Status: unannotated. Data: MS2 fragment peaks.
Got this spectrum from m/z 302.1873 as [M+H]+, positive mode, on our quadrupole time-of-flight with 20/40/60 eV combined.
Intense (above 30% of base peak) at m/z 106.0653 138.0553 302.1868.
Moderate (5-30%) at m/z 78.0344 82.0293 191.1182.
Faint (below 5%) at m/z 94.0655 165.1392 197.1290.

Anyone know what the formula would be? C17H23N3O2. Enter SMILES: N(CCC)(CCc1ccccn1)C(=O)c1c(C)noc1CC.
